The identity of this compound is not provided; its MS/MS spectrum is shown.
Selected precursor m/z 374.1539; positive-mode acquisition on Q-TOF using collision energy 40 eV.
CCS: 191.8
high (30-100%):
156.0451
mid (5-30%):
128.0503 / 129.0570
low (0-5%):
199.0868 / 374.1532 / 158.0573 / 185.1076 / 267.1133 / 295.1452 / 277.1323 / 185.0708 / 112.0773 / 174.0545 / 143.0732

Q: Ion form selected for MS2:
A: [M+H]+
Q: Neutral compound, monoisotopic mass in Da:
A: 373.1460
Q: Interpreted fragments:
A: 156.0451 C10H6NO+; 129.0570 C9H7N+; 128.0503 C9H6N+
Q: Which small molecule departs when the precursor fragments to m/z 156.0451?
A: C9H18N2O2S
Q: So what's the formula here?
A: C19H23N3O3S
Q: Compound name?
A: 4-(isoquinoline-5-carbonyl)-9-(methylimino)-1-oxa-9lambda6-thia-4-azaspiro[5.5]undecan-9-one
Q: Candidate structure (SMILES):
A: CN=S1(=O)CCC2(CC1)CN(C(=O)c1cccc3cnccc13)CCO2
